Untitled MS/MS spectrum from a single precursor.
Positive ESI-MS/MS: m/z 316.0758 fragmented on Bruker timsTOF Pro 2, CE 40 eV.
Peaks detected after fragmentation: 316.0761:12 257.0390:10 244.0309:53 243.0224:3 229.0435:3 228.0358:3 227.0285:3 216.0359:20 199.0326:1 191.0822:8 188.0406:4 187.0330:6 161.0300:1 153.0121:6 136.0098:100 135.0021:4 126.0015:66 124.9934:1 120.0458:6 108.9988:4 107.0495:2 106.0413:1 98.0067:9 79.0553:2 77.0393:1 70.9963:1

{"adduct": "[M+H]+", "neutral_mass": "315.0678", "precursor_ion": "C15H14N3O3S+", "fragments": "257.0390 C13H9N2O2S+; 244.0309 C12H8N2O2S+; 216.0359 C11H8N2OS+; 136.0098 C6H4N2S+; 120.0458 C7H6NO+", "formula": "C15H13N3O3S", "rdbe": "11", "groups": "amide; benzene ring; thiophene; pyrimidine", "smiles": "c1cc(OCC(=O)NC)ccc1Oc1ncnc2ccsc12"}
